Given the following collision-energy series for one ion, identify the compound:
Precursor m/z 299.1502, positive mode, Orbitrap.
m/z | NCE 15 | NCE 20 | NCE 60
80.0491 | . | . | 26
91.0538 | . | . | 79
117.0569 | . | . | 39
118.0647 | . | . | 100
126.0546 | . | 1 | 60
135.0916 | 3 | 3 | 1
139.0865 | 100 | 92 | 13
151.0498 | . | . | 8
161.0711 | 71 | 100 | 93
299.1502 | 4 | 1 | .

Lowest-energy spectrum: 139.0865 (C7H11N2O+) on top. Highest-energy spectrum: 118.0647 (C8H8N+) on top.
Adduct	[M+H]+
Fragments	161.0711 C9H9N2O+; 139.0865 C7H11N2O+; 118.0647 C8H8N+; 117.0569 C8H7N+; 80.0491 C5H6N+
Formula	C16H18N4O2
Smiles	CN(Cc1cccc(=O)[nH]1)C(=O)Nc1cccc(C2CC2)n1
